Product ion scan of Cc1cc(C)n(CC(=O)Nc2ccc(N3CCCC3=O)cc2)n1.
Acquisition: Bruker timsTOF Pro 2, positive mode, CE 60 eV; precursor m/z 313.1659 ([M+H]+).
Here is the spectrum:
68.049	390	C4H6N+
79.052	50
79.054	283	C6H7+
80.050	188	C5H6N+
82.066	170
92.049	49	C6H6N+
97.074	72	C5H9N2+
106.064	54	C7H8N+
107.063	71
109.076	999	C6H9N2+
121.076	133	C7H9N2+
173.073	55	C10H9N2O+
